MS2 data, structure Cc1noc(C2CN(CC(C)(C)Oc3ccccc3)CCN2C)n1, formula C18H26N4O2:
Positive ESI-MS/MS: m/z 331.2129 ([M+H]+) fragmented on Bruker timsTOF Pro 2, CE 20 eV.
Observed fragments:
> 30 %	247.181 [C15H23N2O+]
5–30 %	97.077 [C5H9N2+]	153.139 [C9H17N2+]	237.171 [C12H21N4O+]	331.214 [C18H27N4O2+]
CCS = 175.3
